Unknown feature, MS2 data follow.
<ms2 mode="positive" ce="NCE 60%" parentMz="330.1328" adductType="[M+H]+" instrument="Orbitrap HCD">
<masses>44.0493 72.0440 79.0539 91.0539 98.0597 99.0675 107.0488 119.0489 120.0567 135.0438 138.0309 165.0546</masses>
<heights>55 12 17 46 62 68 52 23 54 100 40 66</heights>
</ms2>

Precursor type [M+H]+; M(neutral) = 330.1328 - 1.0073 = 329.1255 Da.
Candidates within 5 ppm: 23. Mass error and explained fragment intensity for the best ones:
C13H20ClN5O3 +0.2 ppm, 100%
C12H20N5O4P +0.7 ppm, 100%
C11H16FN7O4 +2.3 ppm, 100%
C18H19NO5 -2.4 ppm, 100%
Coverage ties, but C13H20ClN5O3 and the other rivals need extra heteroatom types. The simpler C18H19NO5 is right (-2.4 ppm; RDBE 10).
Key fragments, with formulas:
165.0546 C9H9O3+, loss of C9H11NO2
135.0438 C8H7O2+, loss of C10H13NO3
99.0675 C5H9NO+, loss of C13H11O4
98.0597 C5H8NO+, loss of C13H12O4
44.0493 C2H6N+, loss of C16H14O5
Annotated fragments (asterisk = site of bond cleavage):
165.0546 *C(C)Oc1ccc2c(c1)OCO2
99.0675 *CCNC(=O)C(*)C
98.0597 *CCNC(=O)C(*)C
Match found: C18H19NO5 / C1Oc2ccc(OC(C)C(=O)NCCOc3ccccc3)cc2O1
